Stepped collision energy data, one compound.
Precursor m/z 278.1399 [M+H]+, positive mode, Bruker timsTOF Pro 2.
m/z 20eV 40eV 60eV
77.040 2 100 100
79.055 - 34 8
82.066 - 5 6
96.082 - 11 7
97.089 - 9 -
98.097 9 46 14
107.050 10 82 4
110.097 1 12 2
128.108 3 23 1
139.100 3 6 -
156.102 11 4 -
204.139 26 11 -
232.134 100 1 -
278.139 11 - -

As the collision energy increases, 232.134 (C14H18NO2+) gives way to 77.040 (C6H5+) as the dominant ion.
Question: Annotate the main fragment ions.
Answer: 232.134 C14H18NO2+, 204.139 C13H18NO+, 156.102 C8H14NO2+, 128.108 C7H14NO+, 110.097 C7H12N+, 107.050 C7H7O+, 98.097 C6H12N+, 96.082 C6H10N+
Question: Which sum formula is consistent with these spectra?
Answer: C15H19NO4
Question: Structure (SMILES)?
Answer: CC1CCCN(C(=O)COc2ccccc2)C1C(=O)O
Question: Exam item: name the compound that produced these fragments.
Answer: 3-methyl-1-(2-phenoxyacetyl)piperidine-2-carboxylic acid
